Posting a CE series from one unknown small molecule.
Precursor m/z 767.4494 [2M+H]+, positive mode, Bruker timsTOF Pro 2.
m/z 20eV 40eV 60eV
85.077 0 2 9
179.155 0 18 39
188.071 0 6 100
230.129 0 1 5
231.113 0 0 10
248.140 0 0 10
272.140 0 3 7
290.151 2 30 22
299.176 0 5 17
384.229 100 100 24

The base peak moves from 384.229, C22H30N3O3+, at the lowest energy to 188.071, C11H10NO2+, at the highest.
Q: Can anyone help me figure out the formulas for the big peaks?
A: 384.229 C22H30N3O3+, 299.176 C18H23N2O2+, 290.151 C15H20N3O3+, 188.071 C11H10NO2+, 179.155 C11H19N2+
Q: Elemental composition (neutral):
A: C22H29N3O3
Q: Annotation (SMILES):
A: C1CCCC2(C1)CN(C(=O)c1ccc3c(c1)NC(=O)C3(C)C)CCN2C(C)=O
